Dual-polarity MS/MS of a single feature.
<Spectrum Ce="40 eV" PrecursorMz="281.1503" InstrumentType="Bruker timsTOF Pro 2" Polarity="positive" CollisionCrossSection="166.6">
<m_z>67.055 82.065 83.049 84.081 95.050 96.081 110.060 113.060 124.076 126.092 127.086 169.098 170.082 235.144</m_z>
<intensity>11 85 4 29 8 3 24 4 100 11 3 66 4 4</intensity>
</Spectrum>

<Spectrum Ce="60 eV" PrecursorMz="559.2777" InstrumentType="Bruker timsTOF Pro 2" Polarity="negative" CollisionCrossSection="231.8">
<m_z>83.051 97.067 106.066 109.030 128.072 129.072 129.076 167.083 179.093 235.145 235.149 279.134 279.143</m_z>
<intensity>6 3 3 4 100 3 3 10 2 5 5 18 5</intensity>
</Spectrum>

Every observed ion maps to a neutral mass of 280.1430 from 281.1503 as [M+H]+; 280.1425 from 559.2777 as [2M-H]-.
- What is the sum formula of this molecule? C14H20N2O4
- Assign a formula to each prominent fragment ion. from the [2M-H]- precursor, 279.134 C14H19N2O4-; 235.145 C13H19N2O2-; 167.083 C8H11N2O2-; 128.072 C6H10NO2-; 83.051 C5H7O-
- Give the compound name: 2-cyclopropyl-2-[2-(3,5-dimethyl-1,2-oxazol-4-yl)propanamido]propanoic acid
- Compound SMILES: Cc1noc(C)c1C(C)C(=O)NC(C)(C(=O)O)C1CC1
